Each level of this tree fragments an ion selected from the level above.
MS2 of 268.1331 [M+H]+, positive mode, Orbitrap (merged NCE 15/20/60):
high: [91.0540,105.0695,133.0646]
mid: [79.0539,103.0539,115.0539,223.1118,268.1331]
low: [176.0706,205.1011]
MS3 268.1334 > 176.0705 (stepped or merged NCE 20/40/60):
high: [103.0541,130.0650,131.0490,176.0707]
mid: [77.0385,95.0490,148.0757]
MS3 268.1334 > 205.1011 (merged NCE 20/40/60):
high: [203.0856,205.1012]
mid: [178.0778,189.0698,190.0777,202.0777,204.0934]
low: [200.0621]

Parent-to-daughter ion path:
C17H18NO2+ -(C7H8)-> C10H10NO2+
{"formula": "C17H17NO2", "smiles": "C1(C(=O)NCc2ccccc2)OCCc2ccccc21"}
